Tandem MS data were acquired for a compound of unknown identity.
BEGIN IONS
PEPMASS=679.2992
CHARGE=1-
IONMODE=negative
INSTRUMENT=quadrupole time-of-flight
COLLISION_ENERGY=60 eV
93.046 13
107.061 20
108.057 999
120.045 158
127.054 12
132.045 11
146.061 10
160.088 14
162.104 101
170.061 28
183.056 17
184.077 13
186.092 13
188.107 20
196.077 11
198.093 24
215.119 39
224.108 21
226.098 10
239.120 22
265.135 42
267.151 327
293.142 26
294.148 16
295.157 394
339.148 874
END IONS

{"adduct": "[2M-H]-", "fragments": "339.148 C18H19N4O3-, 295.157 C17H19N4O-, 162.104 C9H12N3-, 120.045 C7H6NO-, 108.057 C5H6N3-", "formula": "C18H20N4O3", "rdbe": "11", "smiles": "c1(C(=O)O)cccc(C(=O)N2CCC(N(C)c3cccnn3)CC2)c1", "name": "3-{4-[methyl(pyridazin-3-yl)amino]piperidine-1-carbonyl}benzoic acid"}
